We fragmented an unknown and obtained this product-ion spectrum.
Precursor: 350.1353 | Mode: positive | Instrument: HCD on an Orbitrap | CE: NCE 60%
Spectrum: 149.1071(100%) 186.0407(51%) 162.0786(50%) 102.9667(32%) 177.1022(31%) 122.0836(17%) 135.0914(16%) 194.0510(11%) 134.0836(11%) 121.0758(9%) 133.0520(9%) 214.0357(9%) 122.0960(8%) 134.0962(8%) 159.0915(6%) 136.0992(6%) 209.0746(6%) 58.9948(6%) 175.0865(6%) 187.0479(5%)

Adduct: [M+H]+
Precursor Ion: C17H24N3OS2+
Fragments: 186.0407 C8H12NS2+, 177.1022 C10H13N2O+, 162.0786 C9H10N2O+, 149.1071 C9H13N2+, 122.0836 C7H10N2+
Formula: C17H23N3OS2
Rdbe: 8
Smiles: CC(C)(C)c1csc(SCC(=O)Nc2ccc(N(C)C)cc2)n1
